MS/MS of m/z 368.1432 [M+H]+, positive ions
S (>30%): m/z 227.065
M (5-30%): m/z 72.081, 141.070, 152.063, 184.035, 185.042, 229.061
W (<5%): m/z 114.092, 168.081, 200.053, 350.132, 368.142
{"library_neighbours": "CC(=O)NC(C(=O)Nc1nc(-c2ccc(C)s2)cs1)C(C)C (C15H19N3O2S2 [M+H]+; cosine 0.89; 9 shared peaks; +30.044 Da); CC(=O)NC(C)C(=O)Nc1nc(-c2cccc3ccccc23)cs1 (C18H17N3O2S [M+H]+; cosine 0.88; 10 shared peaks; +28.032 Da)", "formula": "C20H21N3O2S", "precursor_ion": "C20H22N3O2S+", "fragments": "227.065 C13H11N2S+; 114.092 C6H12NO+; 72.081 C4H10N+", "smiles": "CC(=O)NC(C(=O)Nc1nc(-c2ccc3ccccc3c2)cs1)C(C)C", "instrument": "Bruker timsTOF Pro 2", "collision_energy": "stepped 20/40/60 eV", "ccs": "193.9"}
